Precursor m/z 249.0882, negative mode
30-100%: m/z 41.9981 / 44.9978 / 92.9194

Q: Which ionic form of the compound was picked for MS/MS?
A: [M-H]-
Q: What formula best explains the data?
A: C12H14N2O4
Q: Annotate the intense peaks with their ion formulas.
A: 44.9978 CHO2-; 41.9981 CNO-
Q: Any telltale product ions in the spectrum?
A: 41.9981 = cyanate
Q: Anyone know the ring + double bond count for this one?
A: 7
Q: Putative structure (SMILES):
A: O=C(NCC1CCCO1)c1ccnc(C(=O)O)c1
Q: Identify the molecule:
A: 4-{[(oxolan-2-yl)methyl]carbamoyl}pyridine-2-carboxylic acid
Q: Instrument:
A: Orbitrap ID-X
Q: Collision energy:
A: NCE 60%
